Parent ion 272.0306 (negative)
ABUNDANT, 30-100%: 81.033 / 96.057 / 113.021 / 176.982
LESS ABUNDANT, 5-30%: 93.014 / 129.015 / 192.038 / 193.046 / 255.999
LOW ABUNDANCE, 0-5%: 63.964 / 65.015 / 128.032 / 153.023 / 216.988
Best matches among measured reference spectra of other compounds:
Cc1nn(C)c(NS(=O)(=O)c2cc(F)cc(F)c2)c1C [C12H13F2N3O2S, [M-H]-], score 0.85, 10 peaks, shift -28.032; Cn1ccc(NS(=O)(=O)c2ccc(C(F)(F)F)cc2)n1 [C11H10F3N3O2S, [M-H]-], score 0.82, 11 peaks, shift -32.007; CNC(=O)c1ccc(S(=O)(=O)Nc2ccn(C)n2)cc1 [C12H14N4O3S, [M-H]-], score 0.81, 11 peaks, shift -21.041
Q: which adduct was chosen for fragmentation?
[M-H]-
If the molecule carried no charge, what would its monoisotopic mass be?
273.0384
Based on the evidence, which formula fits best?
C10H9F2N3O2S
Exercise: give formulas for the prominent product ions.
255.999 C9H4F2N3O2S-; 176.982 C6H3F2O2S-; 113.021 C6H3F2-; 96.057 C4H6N3-; 93.014 C6H2F-
Give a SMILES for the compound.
Cn1ccc(NS(=O)(=O)c2ccc(F)c(F)c2)n1
Which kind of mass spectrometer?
Bruker timsTOF Pro 2
Which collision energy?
40 eV
CCS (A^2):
154.4
